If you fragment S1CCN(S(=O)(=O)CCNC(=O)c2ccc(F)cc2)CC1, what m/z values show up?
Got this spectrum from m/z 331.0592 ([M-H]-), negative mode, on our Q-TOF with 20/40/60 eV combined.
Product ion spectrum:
strong (>30%): 166.000 [C4H8NO2S2-]
medium (5-30%): 63.963 [O2S-] 64.971 [HO2S-] 120.013 [C3H6NO2S-] 271.055 [C11H12FN2O3S-]
weak (<5%): 102.038 [C4H8NS-]
CCS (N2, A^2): 170.8
